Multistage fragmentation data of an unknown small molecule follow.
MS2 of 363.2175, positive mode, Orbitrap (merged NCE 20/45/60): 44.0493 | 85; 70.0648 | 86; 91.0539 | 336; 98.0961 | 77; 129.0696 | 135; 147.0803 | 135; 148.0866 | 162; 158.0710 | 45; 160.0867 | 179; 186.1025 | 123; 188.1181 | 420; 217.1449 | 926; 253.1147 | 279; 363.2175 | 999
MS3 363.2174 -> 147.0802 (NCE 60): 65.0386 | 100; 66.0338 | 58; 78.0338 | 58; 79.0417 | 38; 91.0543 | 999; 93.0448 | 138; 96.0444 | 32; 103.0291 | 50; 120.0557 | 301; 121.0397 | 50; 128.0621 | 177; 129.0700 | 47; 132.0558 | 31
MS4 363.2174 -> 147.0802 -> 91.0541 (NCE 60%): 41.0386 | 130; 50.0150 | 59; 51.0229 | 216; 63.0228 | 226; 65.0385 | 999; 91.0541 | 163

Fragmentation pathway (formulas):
C22H27N4O+ -(C12H16N4)-> C10H11O+ -(C3H4O)-> C7H7+
Adduct: [M+H]+
Formula: C22H26N4O
Smiles: CCn1c(C2CCN(C(=O)CCCc3ccccc3)C2)nc2cccnc21
Name: 1-(3-{3-ETHYL-3H-IMIDAZO[4,5-B]PYRIDIN-2-YL}PYRROLIDIN-1-YL)-4-PHENYLBUTAN-1-ONE
